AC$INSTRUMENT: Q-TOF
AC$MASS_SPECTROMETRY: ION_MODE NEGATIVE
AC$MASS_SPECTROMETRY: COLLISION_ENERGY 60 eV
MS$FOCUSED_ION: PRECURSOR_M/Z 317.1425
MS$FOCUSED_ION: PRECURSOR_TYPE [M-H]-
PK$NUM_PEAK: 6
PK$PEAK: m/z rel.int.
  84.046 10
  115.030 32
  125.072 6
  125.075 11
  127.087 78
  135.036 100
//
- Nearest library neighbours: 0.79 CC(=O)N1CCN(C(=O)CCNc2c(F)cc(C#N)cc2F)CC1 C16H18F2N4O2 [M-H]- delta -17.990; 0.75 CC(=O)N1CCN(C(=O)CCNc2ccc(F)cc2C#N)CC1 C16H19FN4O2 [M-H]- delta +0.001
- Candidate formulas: C16H19FN4O2 (+1.8 ppm), C14H24FN2O3P (-3.4 ppm), C15H24ClFN2O2 (-4.0 ppm); 37 CHNOPSFCl formulas within 10 ppm
- Formula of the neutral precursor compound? C16H19FN4O2
- Assign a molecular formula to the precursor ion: C16H18FN4O2-
- Fragment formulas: 135.036 C7H4FN2-; 127.087 C6H11N2O-; 125.072 C6H9N2O-; 115.030 C7H3N2-; 84.046 C4H6NO-
- Total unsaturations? 9
- Top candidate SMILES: CC(=O)N1CCN(C(=O)CCNc2ccc(C#N)cc2F)CC1
